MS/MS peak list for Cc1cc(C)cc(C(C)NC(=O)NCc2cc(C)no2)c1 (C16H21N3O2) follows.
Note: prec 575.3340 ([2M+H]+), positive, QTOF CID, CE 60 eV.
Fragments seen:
- 96.045: 11.2
- 105.069: 21.2
- 111.054: 6.0
- 133.102: 100.0
- 156.077: 13.6
Collision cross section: 238.7
